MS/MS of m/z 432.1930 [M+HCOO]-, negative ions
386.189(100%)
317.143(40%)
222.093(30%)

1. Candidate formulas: C16H35ClFN3S2 (+0.8 ppm), C16H29N5O4S (+2.0 ppm), C21H26FN3O3 (-2.6 ppm), C13H28ClF2N7O2 (-3.4 ppm), C12H31ClN7O3P (+8.6 ppm); 71 CHNOPSFCl formulas within 10 ppm
2. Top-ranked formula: C21H26FN3O3
3. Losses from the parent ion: CH2O2 (formic acid from the adduct) to 386.189
4. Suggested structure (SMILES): O=C(NC1CC(Cn2cccn2)CC1O)c1ccc(F)c(COCC2CC2)c1
5. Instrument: Bruker timsTOF Pro 2
6. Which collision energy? 40 eV
7. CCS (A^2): 287.1
